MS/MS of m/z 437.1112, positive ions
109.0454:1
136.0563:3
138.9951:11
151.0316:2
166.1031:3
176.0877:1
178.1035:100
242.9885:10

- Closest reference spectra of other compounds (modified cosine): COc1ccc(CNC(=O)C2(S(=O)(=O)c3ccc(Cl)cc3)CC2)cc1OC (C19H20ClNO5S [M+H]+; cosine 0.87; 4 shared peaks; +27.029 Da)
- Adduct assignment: [M+H]+
- exact_mass_neutral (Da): 436.1024
- Neutral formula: C21H22ClFN2O3S
- Label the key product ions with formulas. 242.9885 C10H8ClO3S+; 178.1035 C11H13FN+; 166.1031 C10H13FN+; 136.0563 C8H7FN+
- Tentative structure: O=C(NCc1c(F)cccc1N1CCCC1)C1(S(=O)(=O)c2ccc(Cl)cc2)CC1
- Known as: 1-(4-chlorobenzenesulfonyl)-N-{[2-fluoro-6-(pyrrolidin-1-yl)phenyl]methyl}cyclopropane-1-carboxamide
- Which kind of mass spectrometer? Bruker timsTOF Pro 2
- Collision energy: 40 eV
